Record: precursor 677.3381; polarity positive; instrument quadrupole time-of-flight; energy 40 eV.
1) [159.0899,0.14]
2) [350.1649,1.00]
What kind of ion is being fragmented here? [2M+Na]+
Top-ranked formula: C19H22FN3O
What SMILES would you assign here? Cc1ccc(CN(C)C(=O)NC2CCCc3cc(F)ccc32)nc1
Any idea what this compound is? 1-(6-fluoro-1,2,3,4-tetrahydronaphthalen-1-yl)-3-methyl-3-[(5-methylpyridin-2-yl)methyl]urea
